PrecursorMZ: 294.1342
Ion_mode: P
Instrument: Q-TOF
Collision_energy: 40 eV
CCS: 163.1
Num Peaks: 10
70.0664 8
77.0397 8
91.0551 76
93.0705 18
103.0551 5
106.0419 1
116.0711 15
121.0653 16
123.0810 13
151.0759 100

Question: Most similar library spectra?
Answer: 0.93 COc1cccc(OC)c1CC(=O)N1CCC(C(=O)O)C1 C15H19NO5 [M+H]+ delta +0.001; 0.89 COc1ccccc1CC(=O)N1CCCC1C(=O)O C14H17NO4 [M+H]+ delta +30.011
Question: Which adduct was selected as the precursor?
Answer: [M+H]+
Question: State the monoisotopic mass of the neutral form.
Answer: 293.1263
Question: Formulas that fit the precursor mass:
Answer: C8H16F5N5O (-2.0 ppm), C15H19NO5 (+2.0 ppm), C10H20ClF4N3 (-4.3 ppm), C16H20FNOS (+6.7 ppm), C12H23NO5S (-9.5 ppm); 22 CHNOPSFCl formulas within 10 ppm
Question: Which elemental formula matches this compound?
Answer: C15H19NO5
Question: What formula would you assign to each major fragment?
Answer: 151.0759 C9H11O2+, 121.0653 C8H9O+, 116.0711 C5H10NO2+, 93.0705 C7H9+, 91.0551 C7H7+
Question: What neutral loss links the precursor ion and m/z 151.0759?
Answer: C6H9NO3
Question: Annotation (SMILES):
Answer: COc1cccc(OC)c1CC(=O)N1CCCC1C(=O)O
